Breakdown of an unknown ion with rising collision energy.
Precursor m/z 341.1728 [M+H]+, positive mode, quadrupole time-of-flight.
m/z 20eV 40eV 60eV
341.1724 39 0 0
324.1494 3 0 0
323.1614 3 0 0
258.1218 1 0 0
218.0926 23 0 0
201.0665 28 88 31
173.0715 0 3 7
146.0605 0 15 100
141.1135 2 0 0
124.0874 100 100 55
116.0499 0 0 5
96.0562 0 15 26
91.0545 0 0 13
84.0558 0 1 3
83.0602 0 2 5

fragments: 218.0926 C11H12N3O2+; 201.0665 C11H9N2O2+; 124.0874 C6H10N3+; 96.0562 C4H6N3+; 91.0545 C7H7+
formula: C17H20N6O2
smiles: CCC(NC(=O)c1cc(-c2ccc(OC)cc2)n[nH]1)c1nc(C)n[nH]1
